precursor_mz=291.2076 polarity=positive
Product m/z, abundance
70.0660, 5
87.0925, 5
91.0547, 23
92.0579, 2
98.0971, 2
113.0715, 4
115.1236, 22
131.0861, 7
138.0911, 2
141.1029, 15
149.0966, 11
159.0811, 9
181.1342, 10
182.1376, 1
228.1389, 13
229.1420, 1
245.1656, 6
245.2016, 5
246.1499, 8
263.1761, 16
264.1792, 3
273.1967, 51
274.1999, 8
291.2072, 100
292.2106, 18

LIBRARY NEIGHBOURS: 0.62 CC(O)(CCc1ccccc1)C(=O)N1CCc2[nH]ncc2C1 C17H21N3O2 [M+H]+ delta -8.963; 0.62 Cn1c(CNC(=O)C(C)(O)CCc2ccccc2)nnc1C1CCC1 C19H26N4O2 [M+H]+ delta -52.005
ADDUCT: [M+H]+
FORMULA: C17H26N2O2
PRECURSOR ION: C17H27N2O2+
SMILES: CN(C)C1CCN(C(=O)C(C)(O)CCc2ccccc2)C1
NAME: 1-[3-(dimethylamino)pyrrolidin-1-yl]-2-hydroxy-2-methyl-4-phenylbutan-1-one
INSTRUMENT: Bruker timsTOF Pro 2
COLLISION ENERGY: 20 eV
CCS: 162.5
